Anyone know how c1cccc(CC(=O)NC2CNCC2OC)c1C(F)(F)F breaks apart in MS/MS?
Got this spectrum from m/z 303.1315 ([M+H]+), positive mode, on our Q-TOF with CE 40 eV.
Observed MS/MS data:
No.	M/Z	norm. int.	assignment
1	68.050	0.464	C4H6N+
2	85.077	0.049	C4H9N2+
3	100.076	0.043	C5H10NO+
4	109.045	0.056
5	116.050	0.241	C8H6N+
6	117.103	0.077	C5H13N2O+
7	136.056	0.115
8	157.077	0.023
9	159.042	1.000	C8H6F3+
10	164.051	0.033	C9H7FNO+
11	184.058	0.030
12	185.071	0.073
